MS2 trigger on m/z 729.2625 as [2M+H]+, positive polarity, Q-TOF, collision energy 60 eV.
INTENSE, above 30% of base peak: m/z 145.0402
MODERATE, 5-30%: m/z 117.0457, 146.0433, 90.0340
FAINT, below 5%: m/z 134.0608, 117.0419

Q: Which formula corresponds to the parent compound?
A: C18H16N6O3
Q: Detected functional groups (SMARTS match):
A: amide; benzene ring
Q: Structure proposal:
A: c1nnnn1-c1cccc(C(=O)N2CC(C(=O)NC)Oc3ccccc32)c1
